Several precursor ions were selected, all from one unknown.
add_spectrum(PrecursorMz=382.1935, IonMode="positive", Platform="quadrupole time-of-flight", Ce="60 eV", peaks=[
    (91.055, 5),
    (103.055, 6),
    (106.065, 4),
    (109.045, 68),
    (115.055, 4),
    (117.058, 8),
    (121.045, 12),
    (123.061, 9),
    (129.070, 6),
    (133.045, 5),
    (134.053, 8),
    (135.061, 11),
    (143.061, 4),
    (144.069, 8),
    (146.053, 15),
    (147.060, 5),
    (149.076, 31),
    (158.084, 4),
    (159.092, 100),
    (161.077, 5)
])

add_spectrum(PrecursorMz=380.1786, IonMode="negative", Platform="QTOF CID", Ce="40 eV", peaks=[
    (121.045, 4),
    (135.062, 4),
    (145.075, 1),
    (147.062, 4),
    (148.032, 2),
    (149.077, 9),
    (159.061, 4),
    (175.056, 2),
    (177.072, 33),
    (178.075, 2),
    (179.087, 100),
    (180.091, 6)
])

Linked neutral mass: 381.1862 from 382.1935 as [M+H]+; 381.1859 from 380.1786 as [M-H]-
FORMULA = C22H24FN3O2
FRAGMENTS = from the [M-H]- precursor, 179.087 C11H12FO-; 177.072 C11H10FO-; 149.077 C10H10F-; 147.062 C10H8F-; 135.062 C9H8F-
SMILES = Cc1ccc2c(c1)nc(CNC(=O)C1(c3cccc(F)c3)CCOCC1)n2C
